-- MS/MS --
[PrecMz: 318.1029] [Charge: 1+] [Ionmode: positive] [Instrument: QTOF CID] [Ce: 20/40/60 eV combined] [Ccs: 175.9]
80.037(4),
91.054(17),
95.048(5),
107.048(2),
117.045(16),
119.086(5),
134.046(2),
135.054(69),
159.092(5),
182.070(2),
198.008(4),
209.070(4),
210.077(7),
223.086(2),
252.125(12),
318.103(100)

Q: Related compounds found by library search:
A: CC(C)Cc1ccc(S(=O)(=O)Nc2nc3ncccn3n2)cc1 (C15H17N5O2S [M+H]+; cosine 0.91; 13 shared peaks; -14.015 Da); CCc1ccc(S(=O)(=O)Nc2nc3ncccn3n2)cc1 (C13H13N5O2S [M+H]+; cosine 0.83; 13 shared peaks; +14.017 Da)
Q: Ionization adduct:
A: [M+H]+
Q: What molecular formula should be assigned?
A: C14H15N5O2S
Q: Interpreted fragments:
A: 198.008 C5H4N5O2S+; 119.086 C9H11+; 91.054 C7H7+
Q: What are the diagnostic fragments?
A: 91.054 = benzyl/tropylium
Q: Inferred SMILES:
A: O=S(=O)(Nc1nc2ncccn2n1)c1ccc(CCC)cc1
